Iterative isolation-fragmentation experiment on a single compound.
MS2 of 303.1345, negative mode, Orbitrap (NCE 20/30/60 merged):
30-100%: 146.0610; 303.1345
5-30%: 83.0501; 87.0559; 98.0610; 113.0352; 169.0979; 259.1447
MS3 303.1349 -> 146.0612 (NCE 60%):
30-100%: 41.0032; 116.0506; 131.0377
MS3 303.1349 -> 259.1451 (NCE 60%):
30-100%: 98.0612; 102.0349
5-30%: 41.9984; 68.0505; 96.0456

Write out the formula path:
C16H19N2O4- -(C7H11NO3)-> C9H8NO-
C16H19N2O4- -(CO2)-> C15H19N2O2-
Precursor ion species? [M-H]-. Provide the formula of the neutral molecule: C16H20N2O4. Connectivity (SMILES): CN(Cc1ccc(C(=O)O)cc1)C(=O)CN1CCCCC1=O.
